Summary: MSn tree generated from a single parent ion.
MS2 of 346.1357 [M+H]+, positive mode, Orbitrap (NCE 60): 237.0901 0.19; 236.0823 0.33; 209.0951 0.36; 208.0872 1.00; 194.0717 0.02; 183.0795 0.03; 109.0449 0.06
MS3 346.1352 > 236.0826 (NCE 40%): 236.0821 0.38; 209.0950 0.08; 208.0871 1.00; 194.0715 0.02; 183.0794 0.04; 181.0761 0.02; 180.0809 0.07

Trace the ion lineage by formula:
C21H17FN3O+ -(C7H7F)-> C14H10N3O+
What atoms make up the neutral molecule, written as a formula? C21H16FN3O. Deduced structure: O(Cc1ccc(F)cc1)c1cccc(-c2[nH]ncc2-c2ccncc2)c1. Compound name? LolCDE-IN-1.
